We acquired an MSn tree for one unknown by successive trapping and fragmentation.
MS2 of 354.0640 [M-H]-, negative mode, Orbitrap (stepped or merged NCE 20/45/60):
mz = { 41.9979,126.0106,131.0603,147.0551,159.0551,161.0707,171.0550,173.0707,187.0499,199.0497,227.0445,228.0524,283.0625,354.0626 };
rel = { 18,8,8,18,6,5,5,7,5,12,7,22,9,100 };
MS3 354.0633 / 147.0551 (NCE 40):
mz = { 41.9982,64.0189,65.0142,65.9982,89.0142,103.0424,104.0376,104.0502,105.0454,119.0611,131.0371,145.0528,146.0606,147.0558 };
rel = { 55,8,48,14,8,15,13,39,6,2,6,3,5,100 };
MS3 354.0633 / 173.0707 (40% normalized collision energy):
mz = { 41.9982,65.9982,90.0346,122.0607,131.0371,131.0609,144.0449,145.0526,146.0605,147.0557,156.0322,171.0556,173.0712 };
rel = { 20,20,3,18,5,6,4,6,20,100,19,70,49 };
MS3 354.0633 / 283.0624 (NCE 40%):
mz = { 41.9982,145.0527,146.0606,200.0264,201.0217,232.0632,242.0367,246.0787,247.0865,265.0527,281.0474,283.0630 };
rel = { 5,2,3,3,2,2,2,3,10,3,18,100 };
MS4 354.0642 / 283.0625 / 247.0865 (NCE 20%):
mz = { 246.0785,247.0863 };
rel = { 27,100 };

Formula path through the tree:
C18H13ClN3O3-, minus C8H4ClNO2 gives C10H9N2O-
C18H13ClN3O3-, minus C2HNO2 gives C16H12ClN2O-, minus ClH gives C16H11N2O-
Determine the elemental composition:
C18H14ClN3O3
Putative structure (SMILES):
Cc1cc(C)c2c3c(oc2n1)C(=O)N(c1cccc(Cl)c1)CC(=O)N3
